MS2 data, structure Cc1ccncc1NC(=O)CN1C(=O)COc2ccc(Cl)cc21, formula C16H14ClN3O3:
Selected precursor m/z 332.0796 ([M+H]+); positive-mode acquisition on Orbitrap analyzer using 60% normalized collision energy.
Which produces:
LARGE [above 30% of base peak]: 109.0758 / 141.0101 / 168.0211
MEDIUM [5-30%]: 113.0150 / 121.0759 / 135.0551 / 140.0261 / 149.0709
SMALL [below 5%]: 77.0383 / 82.0649 / 95.0489 / 108.0679 / 129.0101 / 139.0057 / 196.0162
